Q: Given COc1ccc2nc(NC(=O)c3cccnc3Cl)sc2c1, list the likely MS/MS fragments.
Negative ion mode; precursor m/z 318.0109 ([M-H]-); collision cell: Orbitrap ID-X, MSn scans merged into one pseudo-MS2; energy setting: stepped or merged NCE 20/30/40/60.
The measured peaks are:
over 30%: 162.997 [C7H3N2OS-] 190.991 302.987 [C13H6ClN3O2S-] 318.011 [C14H9ClN3O2S-]
5 to 30%: 135.986
up to 5%: 111.995 [C5H3ClN-] 268.018 [C13H6N3O2S-]
